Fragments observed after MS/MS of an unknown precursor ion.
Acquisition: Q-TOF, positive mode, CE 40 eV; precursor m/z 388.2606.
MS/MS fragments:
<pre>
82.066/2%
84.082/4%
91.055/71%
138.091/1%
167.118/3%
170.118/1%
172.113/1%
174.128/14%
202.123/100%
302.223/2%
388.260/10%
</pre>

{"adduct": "[M+H]+", "formula": "C22H33N3O3", "smiles": "COCCC(=O)N1CCC(NC(=O)C2CCN(Cc3ccccc3)CC2)CC1"}
